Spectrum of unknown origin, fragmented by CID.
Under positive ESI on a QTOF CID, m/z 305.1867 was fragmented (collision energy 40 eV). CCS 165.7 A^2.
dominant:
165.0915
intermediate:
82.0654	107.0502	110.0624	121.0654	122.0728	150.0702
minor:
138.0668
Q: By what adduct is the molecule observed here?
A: [M+H]+
Q: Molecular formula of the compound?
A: C17H24N2O3
Q: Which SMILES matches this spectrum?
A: O(C)c1cc(CN(C)Cc2c(C)noc2C)c(C)cc1OC
